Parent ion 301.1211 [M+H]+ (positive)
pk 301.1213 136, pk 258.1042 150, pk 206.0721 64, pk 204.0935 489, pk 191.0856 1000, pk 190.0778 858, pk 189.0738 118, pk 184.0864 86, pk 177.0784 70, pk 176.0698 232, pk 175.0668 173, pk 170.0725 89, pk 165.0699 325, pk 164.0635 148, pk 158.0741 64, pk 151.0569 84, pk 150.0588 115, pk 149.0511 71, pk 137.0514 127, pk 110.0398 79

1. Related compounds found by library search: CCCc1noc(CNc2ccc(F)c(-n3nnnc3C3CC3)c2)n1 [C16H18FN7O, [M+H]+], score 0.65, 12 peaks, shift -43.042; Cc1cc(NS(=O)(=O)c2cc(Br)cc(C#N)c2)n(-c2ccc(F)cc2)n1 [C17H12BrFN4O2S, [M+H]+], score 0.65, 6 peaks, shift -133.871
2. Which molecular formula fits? C14H13FN6O
3. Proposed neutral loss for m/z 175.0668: C4H6N4O
4. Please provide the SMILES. Fc1ccc(NCc2ccon2)cc1-n1nnnc1C1CC1
5. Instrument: Bruker timsTOF Pro 2
6. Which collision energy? stepped 20/40/60 eV
7. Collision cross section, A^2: 164.7
